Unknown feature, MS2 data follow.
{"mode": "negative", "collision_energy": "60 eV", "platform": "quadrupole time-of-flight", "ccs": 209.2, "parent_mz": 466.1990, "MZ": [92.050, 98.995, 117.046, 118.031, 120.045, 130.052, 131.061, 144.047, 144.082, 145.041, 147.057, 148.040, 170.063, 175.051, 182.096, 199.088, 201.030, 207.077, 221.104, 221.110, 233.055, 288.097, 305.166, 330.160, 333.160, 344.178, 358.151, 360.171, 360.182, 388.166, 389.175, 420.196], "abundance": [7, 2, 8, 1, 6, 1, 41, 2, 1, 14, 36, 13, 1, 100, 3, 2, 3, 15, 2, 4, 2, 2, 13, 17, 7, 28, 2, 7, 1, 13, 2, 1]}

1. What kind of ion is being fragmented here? [M+HCOO]-
2. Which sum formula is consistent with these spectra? C24H27N3O4
3. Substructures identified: ester, amide, methoxy, tertiary amine, benzene ring, piperidine
4. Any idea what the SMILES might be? COC(=O)CNC(=O)c1cccc(NC(=O)C2C3CC2CN(Cc2ccccc2)C3)c1
5. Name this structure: methyl 2-[(3-{3-benzyl-3-azabicyclo[3.1.1]heptane-6-amido}phenyl)formamido]acetate
